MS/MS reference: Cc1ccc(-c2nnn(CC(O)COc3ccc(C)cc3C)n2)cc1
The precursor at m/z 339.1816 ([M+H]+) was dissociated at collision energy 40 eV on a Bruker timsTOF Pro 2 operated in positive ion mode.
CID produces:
> 79.054[19%] (C6H7+)
> 91.054[24%] (C7H7+)
> 104.062[26%] (C8H8+)
> 105.070[100%] (C8H9+)
> 118.065[90%]
> 121.065[28%] (C8H9O+)
> 133.077[46%]
> 133.102[45%] (C10H13+)
> 135.081[29%] (C9H11O+)
> 146.073[24%]
> 161.083[81%] (C8H9N4+)
